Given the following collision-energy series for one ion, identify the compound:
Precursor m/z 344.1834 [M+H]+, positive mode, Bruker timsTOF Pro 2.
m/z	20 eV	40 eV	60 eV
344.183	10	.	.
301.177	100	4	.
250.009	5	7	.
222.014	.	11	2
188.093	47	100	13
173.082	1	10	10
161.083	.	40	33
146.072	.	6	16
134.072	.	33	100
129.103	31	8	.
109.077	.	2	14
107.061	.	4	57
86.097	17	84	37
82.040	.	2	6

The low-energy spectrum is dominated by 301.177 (C15H21N6O+), the high-energy spectrum by 134.072 (C7H8N3+).
FORMULA	C16H21N7O2
SMILES	CCCCC(NC(N)=O)c1nc(-c2cnn3c(C)cc(C)nc23)no1
NAME	[1-(3-{5,7-dimethylpyrazolo[1,5-a]pyrimidin-3-yl}-1,2,4-oxadiazol-5-yl)pentyl]urea
